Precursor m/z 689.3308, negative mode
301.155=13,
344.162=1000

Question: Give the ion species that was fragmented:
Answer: [2M-H]-
Question: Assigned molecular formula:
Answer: C18H23N3O4
Question: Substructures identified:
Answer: amide, benzene ring
Question: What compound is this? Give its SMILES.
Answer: CC1CCCC(OC(C)C(=O)Nc2cccc(-c3noc(=O)[nH]3)c2)C1
Question: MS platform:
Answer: Bruker timsTOF Pro 2
Question: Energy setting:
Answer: 40 eV
Question: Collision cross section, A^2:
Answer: 268.4
